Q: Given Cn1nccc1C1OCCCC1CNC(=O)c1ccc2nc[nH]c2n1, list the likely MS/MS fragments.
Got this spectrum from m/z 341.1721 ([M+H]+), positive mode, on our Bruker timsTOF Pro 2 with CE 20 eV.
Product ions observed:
167.119;100% 179.119;88% 175.062;79% 341.173;40% 146.036;10% 163.062;4% 97.066;3%
Collision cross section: 183.3
